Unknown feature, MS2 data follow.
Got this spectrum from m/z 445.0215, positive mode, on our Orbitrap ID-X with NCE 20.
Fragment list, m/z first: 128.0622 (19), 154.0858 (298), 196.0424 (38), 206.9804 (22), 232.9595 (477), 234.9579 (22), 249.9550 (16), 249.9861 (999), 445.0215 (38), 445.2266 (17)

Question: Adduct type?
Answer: [M+H]+
Question: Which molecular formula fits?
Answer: C20H17BrN2O3S
Question: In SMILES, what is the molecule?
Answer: COc1ccc(NC(=S)NC(=O)c2cccc3c(Br)cccc23)c(OC)c1
